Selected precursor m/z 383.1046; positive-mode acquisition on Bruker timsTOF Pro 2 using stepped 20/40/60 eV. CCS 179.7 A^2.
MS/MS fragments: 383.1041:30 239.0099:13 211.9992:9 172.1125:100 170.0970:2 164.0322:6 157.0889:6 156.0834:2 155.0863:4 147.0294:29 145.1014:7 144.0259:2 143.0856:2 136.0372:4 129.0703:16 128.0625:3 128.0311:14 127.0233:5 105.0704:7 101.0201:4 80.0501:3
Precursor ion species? [M+H]+. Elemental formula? C18H17F3N2O2S. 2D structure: c1cc(S(=O)(=O)N2CC=C(c3cccc(C)c3)CC2)cnc1C(F)(F)F.
